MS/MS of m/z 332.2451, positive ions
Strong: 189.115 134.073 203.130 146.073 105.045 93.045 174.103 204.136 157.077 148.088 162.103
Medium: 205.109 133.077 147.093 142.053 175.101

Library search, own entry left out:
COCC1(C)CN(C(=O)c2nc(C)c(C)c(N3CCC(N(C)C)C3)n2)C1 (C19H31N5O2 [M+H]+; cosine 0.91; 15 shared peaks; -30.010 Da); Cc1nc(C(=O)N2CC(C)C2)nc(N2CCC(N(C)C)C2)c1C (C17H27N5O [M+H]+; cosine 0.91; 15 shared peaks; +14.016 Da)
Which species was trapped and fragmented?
[M+H]+
Exact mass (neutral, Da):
331.2372
Formula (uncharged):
C18H29N5O
Unsaturation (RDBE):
7
What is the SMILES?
CCC1CN(C(=O)c2nc(C)c(C)c(N3CCC(N(C)C)C3)n2)C1
Instrument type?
Bruker timsTOF Pro 2
Collision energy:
60 eV
CCS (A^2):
183.8
